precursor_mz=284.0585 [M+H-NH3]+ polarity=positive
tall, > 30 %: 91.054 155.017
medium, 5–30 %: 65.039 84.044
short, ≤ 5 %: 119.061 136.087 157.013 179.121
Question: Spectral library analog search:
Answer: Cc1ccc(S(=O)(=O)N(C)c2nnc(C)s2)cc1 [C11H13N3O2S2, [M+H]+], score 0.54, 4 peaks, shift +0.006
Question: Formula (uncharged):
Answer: C12H16N2O5S
Question: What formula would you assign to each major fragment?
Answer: 155.017 C7H7O2S+; 91.054 C7H7+; 84.044 C4H6NO+
Question: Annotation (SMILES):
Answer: Cc1ccc(S(=O)(=O)NC(CCC(N)=O)C(=O)O)cc1
Question: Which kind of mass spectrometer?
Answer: Bruker timsTOF Pro 2
Question: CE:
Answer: stepped 20/40/60 eV
Question: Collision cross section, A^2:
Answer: 163.8
